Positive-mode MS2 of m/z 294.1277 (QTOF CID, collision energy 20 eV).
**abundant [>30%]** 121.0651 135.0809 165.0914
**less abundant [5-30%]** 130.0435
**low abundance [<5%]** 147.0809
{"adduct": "[M+H]+", "formula": "C14H19N3O2S", "smiles": "CCc1nsc(NC(CCO)c2ccc(OC)cc2)n1"}
